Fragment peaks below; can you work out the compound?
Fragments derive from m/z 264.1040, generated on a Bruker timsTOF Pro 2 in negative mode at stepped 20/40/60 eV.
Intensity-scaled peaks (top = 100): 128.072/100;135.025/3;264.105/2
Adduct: [M-H]-
Formula: C14H16FNO3
Smiles: O=C(O)C1CCCCN1C(=O)Cc1ccc(F)cc1
